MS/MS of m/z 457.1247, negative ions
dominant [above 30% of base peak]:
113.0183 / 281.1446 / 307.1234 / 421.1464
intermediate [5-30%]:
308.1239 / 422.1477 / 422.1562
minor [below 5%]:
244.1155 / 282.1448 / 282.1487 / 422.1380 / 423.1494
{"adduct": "[M+Cl]-", "formula": "C18H26N6O2S2", "precursor_ion": "C18H26ClN6O2S2-", "fragments": "422.1562 C18H26N6O2S2-, 421.1464 C18H25N6O2S2-, 307.1234 C14H19N4O2S-, 281.1446 C13H21N4OS-, 113.0183 C4H5N2S-", "smiles": "Cc1cnc(NC(=O)NCC2CCCC(CNC(=O)Nc3ncc(C)s3)C2)s1", "instrument": "Bruker timsTOF Pro 2", "collision_energy": "20/40/60 eV combined", "ccs": "216.5"}
